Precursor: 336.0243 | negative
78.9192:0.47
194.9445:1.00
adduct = [M-H]-
neutral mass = 337.0314
formula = C15H16BrNO3
precursor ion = C15H15BrNO3-
diagnostic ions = 78.9192 = bromide
smiles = CC1OCCC1(C)NC(=O)c1cc2cc(Br)ccc2o1
instrument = Bruker timsTOF Pro 2
collision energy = 40 eV
ccs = 175.0
